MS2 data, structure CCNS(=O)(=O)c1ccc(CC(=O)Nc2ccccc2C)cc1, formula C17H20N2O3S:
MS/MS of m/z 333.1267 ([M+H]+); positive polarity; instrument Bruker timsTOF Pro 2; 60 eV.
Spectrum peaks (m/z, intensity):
BIG PEAKS (above 30% of base peak): 93.057 [C6H7N+], 134.097, 106.065 [C7H8N+], 91.054 [C7H7+], 180.081 [C13H10N+], 108.081 [C7H10N+] | MID-SIZE PEAKS (5-30%): 181.088, 119.073 [C8H9N+]
